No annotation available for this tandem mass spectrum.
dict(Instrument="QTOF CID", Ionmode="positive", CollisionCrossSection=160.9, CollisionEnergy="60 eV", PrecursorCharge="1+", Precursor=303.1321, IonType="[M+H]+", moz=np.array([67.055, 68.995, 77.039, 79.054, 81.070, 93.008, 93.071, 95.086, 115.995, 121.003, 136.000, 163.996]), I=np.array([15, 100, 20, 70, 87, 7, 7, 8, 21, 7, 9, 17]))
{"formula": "C14H17F3N2O2", "smiles": "CC(C)C1N(C(=O)c2conc2C(F)(F)F)CC12CCC2"}
